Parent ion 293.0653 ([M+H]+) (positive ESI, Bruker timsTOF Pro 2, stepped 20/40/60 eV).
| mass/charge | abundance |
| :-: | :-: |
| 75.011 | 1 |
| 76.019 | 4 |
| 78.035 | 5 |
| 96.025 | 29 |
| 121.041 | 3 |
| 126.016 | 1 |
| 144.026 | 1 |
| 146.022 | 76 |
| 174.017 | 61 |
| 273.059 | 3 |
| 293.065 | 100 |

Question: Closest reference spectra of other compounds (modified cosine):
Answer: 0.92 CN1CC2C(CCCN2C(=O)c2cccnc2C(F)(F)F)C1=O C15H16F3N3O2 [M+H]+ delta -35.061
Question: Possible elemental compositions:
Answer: C13H7F3N4O (+2.8 ppm), C12H18Cl2N2S (+4.3 ppm), C14H16Cl2F2 (-5.8 ppm); 60 CHNOPSFCl formulas within 10 ppm
Question: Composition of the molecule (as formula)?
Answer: C13H7F3N4O
Question: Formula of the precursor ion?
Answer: C13H8F3N4O+
Question: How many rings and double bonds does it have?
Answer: 11
Question: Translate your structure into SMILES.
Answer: FC(F)(F)c1ncccc1-c1nc(-c2ccccn2)no1
